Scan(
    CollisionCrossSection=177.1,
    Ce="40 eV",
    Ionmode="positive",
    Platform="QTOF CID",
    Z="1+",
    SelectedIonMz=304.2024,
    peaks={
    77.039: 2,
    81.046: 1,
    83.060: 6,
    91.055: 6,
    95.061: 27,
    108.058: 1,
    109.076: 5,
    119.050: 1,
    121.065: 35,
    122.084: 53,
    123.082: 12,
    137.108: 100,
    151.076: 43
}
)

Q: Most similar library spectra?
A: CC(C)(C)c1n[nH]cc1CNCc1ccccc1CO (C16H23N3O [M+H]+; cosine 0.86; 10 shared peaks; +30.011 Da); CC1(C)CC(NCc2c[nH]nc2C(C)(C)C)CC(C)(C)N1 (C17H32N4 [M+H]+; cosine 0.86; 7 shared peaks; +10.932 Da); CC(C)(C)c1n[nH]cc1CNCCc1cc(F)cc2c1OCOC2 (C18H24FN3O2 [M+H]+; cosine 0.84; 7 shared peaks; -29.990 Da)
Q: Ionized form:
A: [M+H]+
Q: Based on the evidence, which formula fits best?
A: C17H25N3O2
Q: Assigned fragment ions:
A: 151.076 C9H11O2+; 137.108 C8H13N2+; 122.084 C7H10N2+; 121.065 C8H9O+; 95.061 C5H7N2+
Q: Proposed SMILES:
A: COc1ccc(OC)c(CNCc2c[nH]nc2C(C)(C)C)c1
